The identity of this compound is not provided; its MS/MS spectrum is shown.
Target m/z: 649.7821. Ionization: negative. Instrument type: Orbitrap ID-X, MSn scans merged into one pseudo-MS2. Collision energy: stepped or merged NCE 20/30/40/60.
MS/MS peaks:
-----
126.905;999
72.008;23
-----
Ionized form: [M-H]-
Which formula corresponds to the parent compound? C15H12I3NO4
Compound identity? liothyronine
Annotation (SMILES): NC(Cc1cc(I)c(Oc2ccc(O)c(I)c2)c(I)c1)C(=O)O
Known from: Homo sapiens
